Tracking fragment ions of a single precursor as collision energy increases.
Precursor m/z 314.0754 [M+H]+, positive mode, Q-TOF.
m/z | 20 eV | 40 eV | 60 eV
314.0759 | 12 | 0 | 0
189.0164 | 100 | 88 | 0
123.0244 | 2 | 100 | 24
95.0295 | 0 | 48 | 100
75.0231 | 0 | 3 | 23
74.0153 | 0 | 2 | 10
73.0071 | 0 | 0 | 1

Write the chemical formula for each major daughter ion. 189.0164 C8H4F3O2+, 123.0244 C7H4FO+, 75.0231 C6H3+. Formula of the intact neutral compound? C13H10F3N3O3. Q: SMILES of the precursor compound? Cn1ccnc(NC(=O)c2ccccc2OC(F)(F)F)c1=O.
